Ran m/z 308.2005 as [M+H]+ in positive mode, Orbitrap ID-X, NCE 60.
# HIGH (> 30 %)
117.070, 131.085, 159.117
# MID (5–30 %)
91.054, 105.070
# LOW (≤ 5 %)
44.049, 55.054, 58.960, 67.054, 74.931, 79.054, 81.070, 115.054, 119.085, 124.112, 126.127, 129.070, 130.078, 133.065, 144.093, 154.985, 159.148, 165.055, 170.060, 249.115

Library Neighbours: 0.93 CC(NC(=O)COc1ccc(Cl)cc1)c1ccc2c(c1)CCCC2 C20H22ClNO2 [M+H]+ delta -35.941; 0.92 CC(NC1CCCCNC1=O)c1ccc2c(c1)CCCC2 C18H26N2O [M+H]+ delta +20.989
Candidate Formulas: C11H23F2N7O (0.0 ppm), C21H25NO (-1.3 ppm), C16H25F4N (+3.0 ppm), C18H26FNO2 (-5.0 ppm); 7 CHNOPSFCl formulas within 5 ppm
Formula: C21H25NO
Fragments: 159.117 C12H15+, 131.085 C10H11+, 117.070 C9H9+, 105.070 C8H9+, 91.054 C7H7+
Diagnostic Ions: 91.054 = benzyl/tropylium
Smiles: CC(NC(=O)CCc1ccccc1)c1ccc2c(c1)CCCC2
